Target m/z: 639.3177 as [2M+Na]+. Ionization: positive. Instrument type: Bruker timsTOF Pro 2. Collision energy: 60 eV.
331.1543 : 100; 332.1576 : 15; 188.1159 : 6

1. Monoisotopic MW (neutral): 308.1637
2. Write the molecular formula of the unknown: C18H20N4O
3. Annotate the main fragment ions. 188.1159 C9H15N3Na+
4. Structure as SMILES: Cc1cnn(CC2CCCN2C(=O)c2cc3ccccc3[nH]2)c1
